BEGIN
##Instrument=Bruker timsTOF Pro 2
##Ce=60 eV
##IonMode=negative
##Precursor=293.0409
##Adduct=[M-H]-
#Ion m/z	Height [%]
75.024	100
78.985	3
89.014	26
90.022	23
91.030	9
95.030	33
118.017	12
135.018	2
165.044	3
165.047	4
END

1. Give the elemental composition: C13H11FN2O3S
2. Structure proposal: CS(=O)(=O)c1ccc(NC(=O)c2ccccc2F)cn1
3. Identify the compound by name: 2-fluoro-N-(6-methanesulfonylpyridin-3-yl)benzamide
